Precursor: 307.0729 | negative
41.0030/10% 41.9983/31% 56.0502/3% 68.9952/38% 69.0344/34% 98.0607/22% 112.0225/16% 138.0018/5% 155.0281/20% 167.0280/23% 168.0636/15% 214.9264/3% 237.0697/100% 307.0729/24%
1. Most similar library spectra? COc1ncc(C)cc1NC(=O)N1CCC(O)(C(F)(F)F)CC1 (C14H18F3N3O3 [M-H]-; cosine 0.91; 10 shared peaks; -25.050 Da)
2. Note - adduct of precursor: [M-H]-
3. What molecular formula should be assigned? C12H15F3N2O2S
4. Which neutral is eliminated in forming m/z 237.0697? CHF3
5. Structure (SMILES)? FC(F)(F)C1(O)CCN(C(=O)Nc2cscc2C)CC1
6. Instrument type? Orbitrap ID-X, MSn scans merged into one pseudo-MS2
7. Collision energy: stepped or merged NCE 20/30/40/60
